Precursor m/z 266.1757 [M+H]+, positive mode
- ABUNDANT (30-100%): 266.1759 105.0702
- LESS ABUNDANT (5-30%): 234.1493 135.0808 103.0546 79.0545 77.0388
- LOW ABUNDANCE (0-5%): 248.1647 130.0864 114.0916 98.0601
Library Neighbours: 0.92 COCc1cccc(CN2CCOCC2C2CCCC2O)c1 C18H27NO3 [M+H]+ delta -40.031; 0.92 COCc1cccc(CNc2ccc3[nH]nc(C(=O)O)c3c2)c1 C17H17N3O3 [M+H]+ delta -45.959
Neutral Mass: 265.1678
Candidate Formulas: C12H24FNO4 (-1.9 ppm), C15H23NO3 (+2.4 ppm), C10H24ClN5O (+5.6 ppm); 8 CHNOPSFCl formulas within 10 ppm
Formula: C15H23NO3
Fragments: 234.1493 C14H20NO2+, 135.0808 C9H11O+, 130.0864 C6H12NO2+, 105.0702 C8H9+, 103.0546 C8H7+, 79.0545 C6H7+, 77.0388 C6H5+
Diagnostic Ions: 77.0388 = phenyl
Smiles: COCc1cccc(CN2CC(OC)CC2CO)c1
Instrument: Bruker timsTOF Pro 2
Collision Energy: stepped 20/40/60 eV
Ccs: 161.7
